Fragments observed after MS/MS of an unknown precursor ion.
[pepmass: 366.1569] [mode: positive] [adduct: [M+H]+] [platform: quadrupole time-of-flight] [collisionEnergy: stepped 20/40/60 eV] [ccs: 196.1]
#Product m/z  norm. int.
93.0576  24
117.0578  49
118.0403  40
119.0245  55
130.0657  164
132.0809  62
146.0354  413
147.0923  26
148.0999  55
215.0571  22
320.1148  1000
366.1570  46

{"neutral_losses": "C2H6O (ethanol) to 320.1148", "formula": "C19H19N5O3", "smiles": "CCOC(=O)c1cnn2c(C(=O)N3CCCC3c3ccncc3)ccnc12"}
